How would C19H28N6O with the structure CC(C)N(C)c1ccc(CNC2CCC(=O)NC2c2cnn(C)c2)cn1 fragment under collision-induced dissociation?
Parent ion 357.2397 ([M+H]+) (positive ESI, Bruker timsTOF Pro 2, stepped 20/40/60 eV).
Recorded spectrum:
Mz 163.1237, int 100 / Mz 121.0767, int 98 / Mz 357.2401, int 58 / Mz 93.0580, int 9 / Mz 94.0656, int 9 / Mz 95.0619, int 6 / Mz 201.1136, int 4 / Mz 105.0454, int 3
